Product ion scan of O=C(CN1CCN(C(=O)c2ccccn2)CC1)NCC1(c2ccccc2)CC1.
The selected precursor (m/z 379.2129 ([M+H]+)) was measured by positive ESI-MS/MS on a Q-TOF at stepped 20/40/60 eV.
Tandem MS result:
strong (>30%): 98.084 149.071 204.114 379.214
medium (5-30%): 78.034 91.055 97.077 103.055 105.045 106.029 131.086 175.087
weak (<5%): 135.056 145.076 186.103 361.204
CCS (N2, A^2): 194.8
